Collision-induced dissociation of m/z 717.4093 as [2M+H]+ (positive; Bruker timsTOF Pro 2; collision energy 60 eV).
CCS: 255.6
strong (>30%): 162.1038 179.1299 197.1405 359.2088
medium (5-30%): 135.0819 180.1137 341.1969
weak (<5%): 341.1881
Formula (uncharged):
C19H26N4O3
What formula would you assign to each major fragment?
359.2088 C19H27N4O3+, 341.1969 C19H25N4O2+, 197.1405 C9H17N4O+, 180.1137 C9H14N3O+, 179.1299 C9H15N4+, 162.1038 C9H12N3+, 135.0819 C9H11O+
Report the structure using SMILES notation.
n1(C)cnnc1C1CC(O)C(CNC(=O)Cc2cc(C)ccc2OC)C1
